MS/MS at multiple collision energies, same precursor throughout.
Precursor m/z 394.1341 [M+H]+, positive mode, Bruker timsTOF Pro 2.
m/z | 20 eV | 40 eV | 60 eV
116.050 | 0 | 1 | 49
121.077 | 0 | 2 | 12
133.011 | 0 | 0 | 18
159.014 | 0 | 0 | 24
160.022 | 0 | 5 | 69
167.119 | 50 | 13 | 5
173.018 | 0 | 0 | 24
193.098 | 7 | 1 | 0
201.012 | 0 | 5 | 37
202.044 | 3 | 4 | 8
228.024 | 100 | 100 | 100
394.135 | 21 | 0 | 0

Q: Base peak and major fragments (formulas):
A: 228.024 C11H6N3OS+, 201.012 C10H5N2OS+, 173.018 C9H5N2S+, 167.119 C9H15N2O+, 160.022 C9H6NS+, 159.014 C9H5NS+, 121.077 C7H9N2+, 116.050 C8H6N+
Q: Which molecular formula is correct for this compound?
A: C20H19N5O2S
Q: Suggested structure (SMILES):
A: CCn1nccc1C1OCCC1C(=O)Nc1nc(-c2ccc(C#N)cc2)cs1
